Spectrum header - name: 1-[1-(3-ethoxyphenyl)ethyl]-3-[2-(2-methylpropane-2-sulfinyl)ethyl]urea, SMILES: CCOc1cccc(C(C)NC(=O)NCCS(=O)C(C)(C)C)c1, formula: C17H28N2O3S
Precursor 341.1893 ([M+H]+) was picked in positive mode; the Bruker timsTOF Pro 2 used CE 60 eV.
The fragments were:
121.065 100
77.006 90
103.055 56
77.039 39
93.070 36
91.054 34
149.096 11
120.056 5
94.032 4
87.056 3
Ion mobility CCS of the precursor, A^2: 184.0
